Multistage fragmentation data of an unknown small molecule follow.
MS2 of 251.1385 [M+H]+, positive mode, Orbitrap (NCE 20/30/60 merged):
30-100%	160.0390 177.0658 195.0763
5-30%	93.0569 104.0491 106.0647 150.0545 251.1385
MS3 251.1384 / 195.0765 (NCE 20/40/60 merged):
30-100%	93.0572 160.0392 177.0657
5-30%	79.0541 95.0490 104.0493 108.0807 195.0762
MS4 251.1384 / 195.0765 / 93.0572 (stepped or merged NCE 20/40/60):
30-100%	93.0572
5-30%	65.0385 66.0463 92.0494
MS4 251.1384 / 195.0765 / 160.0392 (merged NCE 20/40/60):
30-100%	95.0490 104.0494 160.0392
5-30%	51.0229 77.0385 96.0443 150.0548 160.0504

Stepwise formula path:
C13H19N2O3+, minus C4H8 gives C9H11N2O3+, minus C3H4NO3 gives C6H7N+
C13H19N2O3+, minus C4H8 gives C9H11N2O3+, minus H5NO gives C9H6NO2+
Question: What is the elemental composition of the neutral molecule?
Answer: C13H18N2O3
Question: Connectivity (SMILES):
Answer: Cc1ccc(C(=O)O)cc1NC(=O)NC(C)(C)C
